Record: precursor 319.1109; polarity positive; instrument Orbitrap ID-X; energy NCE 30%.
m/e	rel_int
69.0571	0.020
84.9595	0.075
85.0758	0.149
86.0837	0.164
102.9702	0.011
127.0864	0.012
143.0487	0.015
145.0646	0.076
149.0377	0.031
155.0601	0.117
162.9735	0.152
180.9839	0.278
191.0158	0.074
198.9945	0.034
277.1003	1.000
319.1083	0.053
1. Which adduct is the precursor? [M+H]+
2. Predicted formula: C16H18N2O3S
3. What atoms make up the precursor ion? C16H19N2O3S+
4. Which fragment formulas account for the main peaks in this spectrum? 277.1003 C14H17N2O2S+; 191.0158 C10H7O2S+; 149.0377 C4H9N2O2S+; 86.0837 C4H10N2+; 85.0758 C4H9N2+
5. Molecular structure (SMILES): CC(=O)N1CCN(S(=O)(=O)c2cccc3ccccc23)CC1
6. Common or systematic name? 1-acetyl-4-(naphthylsulfonyl)piperazine
